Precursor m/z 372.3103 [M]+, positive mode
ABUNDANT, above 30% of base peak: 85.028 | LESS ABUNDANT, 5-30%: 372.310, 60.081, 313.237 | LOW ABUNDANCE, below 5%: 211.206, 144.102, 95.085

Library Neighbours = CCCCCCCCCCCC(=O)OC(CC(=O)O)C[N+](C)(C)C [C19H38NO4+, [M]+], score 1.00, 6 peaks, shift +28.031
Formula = C21H42NO4+
Fragments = 313.237 C18H33O4+, 211.206 C14H27O+, 85.028 C4H5O2+, 60.081 C3H10N+
Diagnostic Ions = 85.028 = acylcarnitine marker; 60.081 = protonated trimethylamine
Smiles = CCCCCCCCCCCCCC(=O)OC(CC(=O)O)C[N+](C)(C)C
Name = Tetradecanoylcarnitine
Reported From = Homo sapiens
Instrument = Orbitrap ID-X
Collision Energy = 30% (normalized)
